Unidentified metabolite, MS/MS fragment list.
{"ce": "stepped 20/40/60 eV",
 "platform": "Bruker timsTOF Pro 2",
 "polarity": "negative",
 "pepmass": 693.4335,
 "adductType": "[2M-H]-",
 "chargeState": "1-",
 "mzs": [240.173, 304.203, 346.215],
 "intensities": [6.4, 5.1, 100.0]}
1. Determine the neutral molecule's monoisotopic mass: 347.2209
2. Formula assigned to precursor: C38H57N6O6-
3. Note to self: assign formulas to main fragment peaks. 346.215 C19H28N3O3-, 304.203 C17H26N3O2-, 240.173 C12H22N3O2-
4. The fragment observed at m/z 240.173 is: C12H22N3O2-
5. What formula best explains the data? C19H29N3O3
6. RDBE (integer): 7
7. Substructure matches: amide, phenol, tertiary amine, benzene ring, piperazine
8. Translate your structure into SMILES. CC(=O)N1CCN(CCNC(=O)C(C)(C)Cc2ccc(O)cc2)CC1
